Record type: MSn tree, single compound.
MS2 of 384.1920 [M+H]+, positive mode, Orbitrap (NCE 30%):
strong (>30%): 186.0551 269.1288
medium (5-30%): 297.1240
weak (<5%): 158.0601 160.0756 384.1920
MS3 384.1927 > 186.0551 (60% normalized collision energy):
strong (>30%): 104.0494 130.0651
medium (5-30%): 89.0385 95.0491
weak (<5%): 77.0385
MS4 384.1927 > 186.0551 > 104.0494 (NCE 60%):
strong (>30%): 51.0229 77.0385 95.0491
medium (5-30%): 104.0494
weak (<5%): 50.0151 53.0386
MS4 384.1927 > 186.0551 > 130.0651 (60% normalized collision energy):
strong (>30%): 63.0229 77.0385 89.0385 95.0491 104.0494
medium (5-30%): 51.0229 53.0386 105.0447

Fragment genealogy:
C21H26N3O4+ -(C10H18N2O2)-> C11H8NO2+ -(C4H2O2)-> C7H6N+
C21H26N3O4+ -(C10H18N2O2)-> C11H8NO2+ -(C2O2)-> C9H8N+
1. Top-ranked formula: C21H25N3O4
2. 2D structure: Cc1nc(-c2ccccc2)oc1C(=O)N1CCCCC1C(=O)N1CCOCC1
